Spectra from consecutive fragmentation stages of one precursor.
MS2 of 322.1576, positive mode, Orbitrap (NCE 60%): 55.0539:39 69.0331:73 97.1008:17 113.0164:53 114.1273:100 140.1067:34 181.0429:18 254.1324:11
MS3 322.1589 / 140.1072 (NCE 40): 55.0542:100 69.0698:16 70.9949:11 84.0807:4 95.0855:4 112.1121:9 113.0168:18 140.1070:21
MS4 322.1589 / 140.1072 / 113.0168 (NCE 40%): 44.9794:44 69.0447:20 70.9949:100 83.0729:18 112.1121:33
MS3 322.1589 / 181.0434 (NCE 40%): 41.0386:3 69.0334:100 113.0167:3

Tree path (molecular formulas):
C16H24N3O2S+, minus C8H10N2OS gives C8H14NO+
C16H24N3O2S+, minus C8H15NO gives C8H9N2OS+
adduct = [M+H]+
formula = C16H23N3O2S
smiles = CCC1CCCCN1C(=O)Cc1csc(NC(=O)C2CC2)n1
